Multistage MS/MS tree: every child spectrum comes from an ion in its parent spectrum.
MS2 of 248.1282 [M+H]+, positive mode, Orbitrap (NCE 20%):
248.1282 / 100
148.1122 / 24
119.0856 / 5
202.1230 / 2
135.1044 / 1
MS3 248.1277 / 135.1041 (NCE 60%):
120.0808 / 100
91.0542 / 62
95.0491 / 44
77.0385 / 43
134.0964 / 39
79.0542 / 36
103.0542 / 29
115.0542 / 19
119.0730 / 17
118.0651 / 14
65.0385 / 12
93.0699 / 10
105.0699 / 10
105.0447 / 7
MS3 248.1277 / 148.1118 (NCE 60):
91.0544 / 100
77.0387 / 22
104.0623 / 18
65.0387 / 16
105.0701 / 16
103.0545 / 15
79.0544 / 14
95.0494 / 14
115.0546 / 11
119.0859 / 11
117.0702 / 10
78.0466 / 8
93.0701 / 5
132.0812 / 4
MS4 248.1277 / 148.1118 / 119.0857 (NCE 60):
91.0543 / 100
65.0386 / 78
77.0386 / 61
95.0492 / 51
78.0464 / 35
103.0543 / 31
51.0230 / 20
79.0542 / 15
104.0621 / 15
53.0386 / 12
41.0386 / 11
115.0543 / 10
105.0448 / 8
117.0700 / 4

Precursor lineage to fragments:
C14H18NO3+, minus C5H5O3 gives C9H13N+
C14H18NO3+, minus C4H4O3 gives C10H14N+, minus CH3N gives C9H11+
{"formula": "C14H17NO3", "smiles": "Cc1cc(C)c(N2CC(C(=O)O)CC2=O)c(C)c1"}
